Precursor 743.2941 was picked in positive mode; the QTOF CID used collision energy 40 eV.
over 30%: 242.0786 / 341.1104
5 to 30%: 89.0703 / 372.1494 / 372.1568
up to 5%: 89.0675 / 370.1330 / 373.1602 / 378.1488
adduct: [2M+H]+
formula: C20H19F2N3O2
fragments: 89.0703 C3H9N2O+
smiles: CNC(=O)CNC(=O)CCc1c(-c2ccc(F)cc2)[nH]c2ccc(F)cc12
name: 3-[5-fluoro-2-(4-fluorophenyl)-1H-indol-3-yl]-N-[(methylcarbamoyl)methyl]propanamide
